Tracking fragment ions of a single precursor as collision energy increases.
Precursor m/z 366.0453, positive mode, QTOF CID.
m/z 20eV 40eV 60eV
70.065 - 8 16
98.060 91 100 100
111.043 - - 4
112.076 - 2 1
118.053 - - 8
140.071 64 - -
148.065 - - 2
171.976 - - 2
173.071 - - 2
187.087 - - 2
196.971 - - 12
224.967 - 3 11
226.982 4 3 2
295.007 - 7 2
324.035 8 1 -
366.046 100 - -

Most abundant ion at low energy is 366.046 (C15H17BrN3O3+); at high energy it is 98.060 (C5H8NO+).
{"adduct": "[M+H]+", "fragments": "224.967 C8H6BrN2O+, 196.971 C7H6BrN2+, 140.071 C7H10NO2+, 98.060 C5H8NO+, 70.065 C4H8N+", "formula": "C15H16BrN3O3", "smiles": "CC(=O)N1CCC(C(=O)N2CC(=O)Nc3ccc(Br)cc32)C1"}
